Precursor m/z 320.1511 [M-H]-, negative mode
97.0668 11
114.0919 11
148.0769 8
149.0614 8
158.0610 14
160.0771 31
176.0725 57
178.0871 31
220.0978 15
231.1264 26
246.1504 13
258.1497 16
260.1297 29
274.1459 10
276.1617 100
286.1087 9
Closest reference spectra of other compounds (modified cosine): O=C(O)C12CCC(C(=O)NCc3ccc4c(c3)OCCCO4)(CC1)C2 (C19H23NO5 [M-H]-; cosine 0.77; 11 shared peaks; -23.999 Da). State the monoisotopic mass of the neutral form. 321.1576. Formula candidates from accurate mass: C18H27NS2 (-0.4 ppm), C17H23NO5 (+2.3 ppm), C17H24ClN3O (-7.5 ppm); 25 CHNOPSFCl formulas within 10 ppm. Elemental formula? C17H23NO5. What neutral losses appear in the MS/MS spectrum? CO2 (carbon dioxide) to 276.1617; C2H4O2 (acetic acid) to 260.1297. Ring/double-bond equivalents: 7. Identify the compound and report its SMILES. CC(C)(CC(=O)O)CC(=O)NCc1ccc2c(c1)OCCCO2. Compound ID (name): 4-{[(3,4-dihydro-2H-1,5-benzodioxepin-7-yl)methyl]carbamoyl}-3,3-dimethylbutanoic acid. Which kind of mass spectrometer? Bruker timsTOF Pro 2. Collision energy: 40 eV. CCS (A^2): 175.4.
